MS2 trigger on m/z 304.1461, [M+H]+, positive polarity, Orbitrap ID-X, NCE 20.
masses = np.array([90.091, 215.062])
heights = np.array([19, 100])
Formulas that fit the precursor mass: C18H22ClNO (-0.6 ppm), C8H20ClF2N7O (+0.8 ppm), C11H21F4N3S (-1.3 ppm), C13H19F2N3O3 (-2.1 ppm); 14 CHNOPSFCl formulas within 5 ppm
Provide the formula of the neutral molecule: C18H22ClNO
Assign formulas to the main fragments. 215.062 C14H12Cl+, 90.091 C4H12NO+
Rings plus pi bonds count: 8
Q: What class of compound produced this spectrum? Diphenylmethanes
Identified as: Chlorphenoxamine
Structure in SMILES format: CN(C)CCOC(C)(c1ccccc1)c1ccc(Cl)cc1
